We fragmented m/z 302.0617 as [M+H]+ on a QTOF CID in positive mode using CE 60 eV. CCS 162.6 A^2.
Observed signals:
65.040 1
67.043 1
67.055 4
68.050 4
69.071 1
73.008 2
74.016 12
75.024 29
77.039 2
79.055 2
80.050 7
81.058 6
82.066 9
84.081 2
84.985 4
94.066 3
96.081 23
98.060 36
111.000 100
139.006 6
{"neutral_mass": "301.0539", "fragments": "111.000 C6H4Cl+; 98.060 C5H8NO+; 75.024 C6H3+", "diagnostic_ions": "77.039 = phenyl", "formula": "C13H16ClNO3S", "rdbe": "6", "groups": "sulfonamide, benzene ring, morpholine, aryl chloride", "smiles": "C12(CCC1)CN(S(=O)(=O)c1ccc(Cl)cc1)CCO2"}
